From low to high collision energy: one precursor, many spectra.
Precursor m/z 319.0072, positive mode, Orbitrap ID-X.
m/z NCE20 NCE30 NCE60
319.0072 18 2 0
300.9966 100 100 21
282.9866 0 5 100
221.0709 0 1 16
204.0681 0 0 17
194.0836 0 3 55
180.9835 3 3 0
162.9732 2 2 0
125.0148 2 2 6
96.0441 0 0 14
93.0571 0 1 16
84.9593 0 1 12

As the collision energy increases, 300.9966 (C14H10BrN2O+) gives way to 282.9866 (C14H8BrN2+) as the dominant ion.
In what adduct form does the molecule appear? [M+H]+
Determine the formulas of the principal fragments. 300.9966 C14H10BrN2O+, 282.9866 C14H8BrN2+, 221.0709 C14H9N2O+, 204.0681 C14H8N2+, 194.0836 C13H10N2+, 93.0571 C6H7N+
Which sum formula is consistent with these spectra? C14H11BrN2O2
What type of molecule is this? Indolines
Inferred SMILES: C(c1ccccn1)C1(O)C(=O)Nc2ccc(Br)cc21
